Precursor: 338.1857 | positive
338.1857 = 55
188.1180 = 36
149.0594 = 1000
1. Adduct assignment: [M+H]+
2. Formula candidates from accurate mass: C20H23N3O2 (-1.8 ppm), C12H25ClFN7O (-2.6 ppm), C15H26F3N3S (-4.5 ppm); 15 CHNOPSFCl formulas within 5 ppm
3. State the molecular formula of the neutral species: C20H23N3O2
4. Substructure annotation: amide; benzene ring; pyridine
5. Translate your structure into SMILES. Cc1cc(=O)[nH]c2cc(NC(=O)C(CC(C)C)n3cccc3)ccc12
6. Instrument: Orbitrap ID-X
7. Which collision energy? 30% (normalized)
